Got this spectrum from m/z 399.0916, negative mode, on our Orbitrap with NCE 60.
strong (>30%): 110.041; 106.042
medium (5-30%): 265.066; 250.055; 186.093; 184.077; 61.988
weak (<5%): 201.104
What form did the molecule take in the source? [M+Cl]-
Elemental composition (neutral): C21H17FN2O3
Key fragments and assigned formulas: 186.093 C12H12NO-; 184.077 C12H10NO-; 110.041 C6H5FN-
Please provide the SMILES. O=C(NCC1CN(c2ccc(F)cc2)C(=O)O1)c1cccc2ccccc12
